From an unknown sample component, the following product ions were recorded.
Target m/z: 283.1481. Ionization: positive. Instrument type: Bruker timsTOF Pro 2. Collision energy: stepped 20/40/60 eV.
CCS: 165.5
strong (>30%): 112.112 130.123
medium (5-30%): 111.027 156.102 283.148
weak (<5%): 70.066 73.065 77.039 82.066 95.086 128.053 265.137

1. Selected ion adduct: [M+H]+
2. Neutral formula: C14H22N2O2S
3. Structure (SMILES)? CC1CN(C(=O)NCCc2ccsc2)CC(C)(C)O1
